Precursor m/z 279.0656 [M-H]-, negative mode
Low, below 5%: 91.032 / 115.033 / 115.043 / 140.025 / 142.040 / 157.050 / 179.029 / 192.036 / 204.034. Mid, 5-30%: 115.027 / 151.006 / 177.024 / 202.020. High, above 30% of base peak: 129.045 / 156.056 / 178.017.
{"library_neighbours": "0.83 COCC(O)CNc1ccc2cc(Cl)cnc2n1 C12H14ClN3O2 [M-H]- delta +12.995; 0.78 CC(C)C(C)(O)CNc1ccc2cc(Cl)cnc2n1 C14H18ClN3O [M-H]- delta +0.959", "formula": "C12H13ClN4O2", "smiles": "CNC(=O)C(O)CNc1ccc2cc(Cl)cnc2n1", "instrument": "Bruker timsTOF Pro 2", "collision_energy": "60 eV", "ccs": "160.6"}
